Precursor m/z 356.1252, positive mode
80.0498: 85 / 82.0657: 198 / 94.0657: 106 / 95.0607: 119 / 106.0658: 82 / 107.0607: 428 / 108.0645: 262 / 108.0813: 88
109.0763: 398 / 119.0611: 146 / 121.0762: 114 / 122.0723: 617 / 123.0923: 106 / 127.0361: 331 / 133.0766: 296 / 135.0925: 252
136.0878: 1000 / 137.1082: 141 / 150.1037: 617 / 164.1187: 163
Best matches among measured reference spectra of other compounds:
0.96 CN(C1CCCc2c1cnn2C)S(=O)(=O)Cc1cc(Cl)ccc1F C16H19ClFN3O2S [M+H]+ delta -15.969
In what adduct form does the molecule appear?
[M+H]+
Formula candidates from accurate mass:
C11H23ClN5O4P (+0.9 ppm), C16H19F2N3O2S (+3.7 ppm), C9H20F3N3O8 (-6.5 ppm), C10H22Cl2F3N5O (+7.2 ppm), C9H16F3N9OS (+8.1 ppm); 81 CHNOPSFCl formulas within 10 ppm
What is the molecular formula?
C16H19F2N3O2S
Report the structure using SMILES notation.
CN(C1CCCc2c1cnn2C)S(=O)(=O)Cc1c(F)cccc1F
Instrument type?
Bruker timsTOF Pro 2
CE:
60 eV
CCS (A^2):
176.7
